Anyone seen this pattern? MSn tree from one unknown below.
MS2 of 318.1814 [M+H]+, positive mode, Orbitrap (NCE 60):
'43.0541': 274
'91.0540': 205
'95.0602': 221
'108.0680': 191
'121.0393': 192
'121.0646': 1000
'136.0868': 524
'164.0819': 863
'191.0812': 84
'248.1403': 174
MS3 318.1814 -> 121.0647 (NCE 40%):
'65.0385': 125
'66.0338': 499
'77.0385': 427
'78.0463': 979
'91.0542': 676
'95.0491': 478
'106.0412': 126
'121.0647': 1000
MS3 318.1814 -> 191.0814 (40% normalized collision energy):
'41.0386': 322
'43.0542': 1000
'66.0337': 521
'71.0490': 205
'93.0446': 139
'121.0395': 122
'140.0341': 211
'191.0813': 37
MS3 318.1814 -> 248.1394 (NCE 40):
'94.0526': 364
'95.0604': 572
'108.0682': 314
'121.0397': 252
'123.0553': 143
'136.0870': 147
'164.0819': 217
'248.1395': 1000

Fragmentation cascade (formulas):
C17H24N3O3+ -(C9H15N3O2)-> C8H9O+
C17H24N3O3+ -(C7H13NO)-> C10H11N2O2+
C17H24N3O3+ -(C4H6O)-> C13H18N3O2+
FORMULA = C17H23N3O3
SMILES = CC(C)C(=O)Nc1cc(C(=O)N2CCOCC2C2CC2)ccn1
